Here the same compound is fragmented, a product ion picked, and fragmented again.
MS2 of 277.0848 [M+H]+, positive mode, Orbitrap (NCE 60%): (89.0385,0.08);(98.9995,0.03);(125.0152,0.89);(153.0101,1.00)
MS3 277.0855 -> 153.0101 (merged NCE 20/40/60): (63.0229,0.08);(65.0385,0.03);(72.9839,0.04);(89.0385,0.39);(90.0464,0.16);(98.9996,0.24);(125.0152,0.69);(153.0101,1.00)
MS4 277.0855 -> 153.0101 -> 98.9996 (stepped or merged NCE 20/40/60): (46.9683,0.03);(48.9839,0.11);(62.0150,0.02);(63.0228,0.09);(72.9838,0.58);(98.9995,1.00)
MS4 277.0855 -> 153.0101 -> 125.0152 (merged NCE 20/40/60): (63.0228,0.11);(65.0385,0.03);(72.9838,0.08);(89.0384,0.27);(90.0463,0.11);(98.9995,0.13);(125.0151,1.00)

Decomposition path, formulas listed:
C13H14ClN4O+ -(C5H8N4)-> C8H6ClO+ -(C3H2O)-> C5H4Cl+
C13H14ClN4O+ -(C5H8N4)-> C8H6ClO+ -(CO)-> C7H6Cl+
{"formula": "C13H13ClN4O", "smiles": "Cc1cccc(C(=O)N2CCn3cnnc3C2)c1Cl"}
